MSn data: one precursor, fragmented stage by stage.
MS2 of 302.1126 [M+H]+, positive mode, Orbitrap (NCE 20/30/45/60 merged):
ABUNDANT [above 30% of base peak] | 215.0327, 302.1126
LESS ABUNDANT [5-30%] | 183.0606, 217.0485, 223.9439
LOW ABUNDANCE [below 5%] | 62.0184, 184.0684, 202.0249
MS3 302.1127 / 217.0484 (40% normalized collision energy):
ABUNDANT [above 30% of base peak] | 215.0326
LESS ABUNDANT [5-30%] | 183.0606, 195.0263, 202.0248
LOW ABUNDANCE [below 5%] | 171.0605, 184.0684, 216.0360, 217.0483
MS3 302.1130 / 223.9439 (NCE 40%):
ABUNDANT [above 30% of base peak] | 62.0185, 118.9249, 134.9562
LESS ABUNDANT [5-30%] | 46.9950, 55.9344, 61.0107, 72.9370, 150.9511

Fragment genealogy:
C16H17FN3S+, minus C3H7N3 gives C13H10FS+
{"formula": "C16H16FN3S", "smiles": "Fc1ccc(Sc2ccccc2CNC2=NCCN2)cc1"}
